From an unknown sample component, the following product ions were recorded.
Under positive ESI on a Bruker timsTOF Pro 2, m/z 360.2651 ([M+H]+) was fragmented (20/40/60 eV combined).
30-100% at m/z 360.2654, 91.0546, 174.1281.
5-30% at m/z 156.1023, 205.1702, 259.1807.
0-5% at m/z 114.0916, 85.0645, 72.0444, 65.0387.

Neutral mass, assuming [M+H]+: 360.2651 - 1.0073 = 359.2578 Da.
Searched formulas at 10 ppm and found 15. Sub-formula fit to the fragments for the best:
C21H33N3O2 +1.5 ppm, 99%
C14H30FN9O +5.8 ppm, 65%
C17H29N9 +9.0 ppm, 88%
C26H33N -9.7 ppm, 85%
m/z 156.1023 -> C8H14NO2+ (from C21H33N3O2); no match within C17H29N9.
Record: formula C21H33N3O2; mass accuracy +1.5 ppm; RDBE 7; chosen by fragment support.
Breaking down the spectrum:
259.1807 C16H23N2O+, loss of C5H11NO
205.1702 C13H21N2+, loss of C8H13NO2
174.1281 C12H16N+, loss of C9H18N2O2
156.1023 C8H14NO2+, loss of C13H20N2
114.0916 C6H12NO+, loss of C15H22N2O
91.0546 C7H7+, loss of C14H27N3O2; benzyl/tropylium
Substructure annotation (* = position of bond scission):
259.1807 *CCC(=O)N(C)C1CCN(Cc2ccccc2)CC1
205.1702 *N(C)C1CCN(Cc2ccccc2)CC1
174.1281 *C1CCN(Cc2ccccc2)CC1
156.1023 *C(=O)CCNC(=O)C(C)(C)C
We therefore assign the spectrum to CN(C(=O)CCNC(=O)C(C)(C)C)C1CCN(Cc2ccccc2)CC1, a compound of formula C21H33N3O2.
